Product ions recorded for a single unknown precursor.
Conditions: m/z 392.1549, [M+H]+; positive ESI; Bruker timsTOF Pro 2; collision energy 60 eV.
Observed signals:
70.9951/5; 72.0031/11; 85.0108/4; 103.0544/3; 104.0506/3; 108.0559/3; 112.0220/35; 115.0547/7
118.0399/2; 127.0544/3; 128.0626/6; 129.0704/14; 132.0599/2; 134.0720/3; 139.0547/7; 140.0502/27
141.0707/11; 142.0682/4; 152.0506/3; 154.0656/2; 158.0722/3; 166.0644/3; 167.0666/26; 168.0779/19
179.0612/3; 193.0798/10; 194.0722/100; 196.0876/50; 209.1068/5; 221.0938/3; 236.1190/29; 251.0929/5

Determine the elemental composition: C21H21N5OS. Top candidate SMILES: n1c(C)csc1CNC(=O)c1cc(-c2ccccc2)nc2c1cnn2C(C)C.
